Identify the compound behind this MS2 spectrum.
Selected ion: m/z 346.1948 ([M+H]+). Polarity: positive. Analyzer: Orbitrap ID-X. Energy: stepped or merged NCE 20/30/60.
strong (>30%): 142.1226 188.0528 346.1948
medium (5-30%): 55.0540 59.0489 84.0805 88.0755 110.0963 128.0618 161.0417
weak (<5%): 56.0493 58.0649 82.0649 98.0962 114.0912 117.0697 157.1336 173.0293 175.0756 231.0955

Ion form [M+H]+; neutral M computed as 346.1948 - 1.0073 = 345.1875.
The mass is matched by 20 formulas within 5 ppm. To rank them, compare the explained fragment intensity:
C19H27N3OS +0.1 ppm, 99%
C11H23N9O4 +0.6 ppm, 97%
C13H26F3N3O4 -0.1 ppm, 92%
C16H25F2N3O3 +3.3 ppm, 64%
While C19H27N3OS and C11H23N9O4 explain an equal share of the peaks, the assignment goes to C19H27N3OS (+0.1 ppm, RDBE 8).
Fragment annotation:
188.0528 C11H10NS+, loss of C8H18N2O
142.1226 C8H16NO+, loss of C11H12N2S
128.0618 C10H8+, loss of C9H20N3OS
110.0963 C7H12N+, loss of C12H16N2OS
88.0755 C4H10NO+, loss of C15H18N2S
84.0805 C5H10N+, loss of C14H18N2OS; tetrahydropyridinium (piperidine type)
59.0489 C3H7O+, loss of C16H21N3S
56.0493 C3H6N+, loss of C16H22N2OS
55.0540 C4H7+, loss of C15H21N3OS
Note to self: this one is COCCN1CCC(NCc2ccc(-c3scnc3C)cc2)CC1, C19H27N3OS.
